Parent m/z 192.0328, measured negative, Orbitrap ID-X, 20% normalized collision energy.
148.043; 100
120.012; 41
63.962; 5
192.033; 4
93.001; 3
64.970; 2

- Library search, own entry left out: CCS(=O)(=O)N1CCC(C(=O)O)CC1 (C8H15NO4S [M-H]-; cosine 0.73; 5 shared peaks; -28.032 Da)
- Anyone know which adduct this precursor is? [M-H]-
- Possible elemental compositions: C7H4FN5O (+0.5 ppm), C7H12FNS2 (+2.9 ppm), C9H8ClN3 (-3.1 ppm), C6H11NO4S (-4.2 ppm)
- Give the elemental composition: C6H11NO4S
- What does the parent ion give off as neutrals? CO2 (carbon dioxide) to 148.043
- Please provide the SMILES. CCS(=O)(=O)N1CC(C(=O)O)C1
